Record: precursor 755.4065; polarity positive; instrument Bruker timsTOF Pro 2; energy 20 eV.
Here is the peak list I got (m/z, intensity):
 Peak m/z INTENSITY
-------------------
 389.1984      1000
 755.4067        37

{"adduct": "[2M+Na]+", "neutral_mass": "366.2089", "formula": "C18H30N4O2S"}
